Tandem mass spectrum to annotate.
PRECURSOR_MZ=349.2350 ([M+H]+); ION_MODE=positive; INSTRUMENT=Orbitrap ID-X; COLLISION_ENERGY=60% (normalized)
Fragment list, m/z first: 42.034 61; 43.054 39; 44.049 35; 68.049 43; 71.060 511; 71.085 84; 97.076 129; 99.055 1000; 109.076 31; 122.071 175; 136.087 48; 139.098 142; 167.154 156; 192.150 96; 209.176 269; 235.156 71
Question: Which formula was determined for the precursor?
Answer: C17H29N6O2+
Question: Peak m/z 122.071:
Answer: C6H8N3+
Question: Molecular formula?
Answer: C17H28N6O2
Question: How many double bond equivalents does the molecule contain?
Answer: 7
Question: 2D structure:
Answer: CCCCCn1nc(C)c(C=NNC(=O)CC2NCCNC2=O)c1C
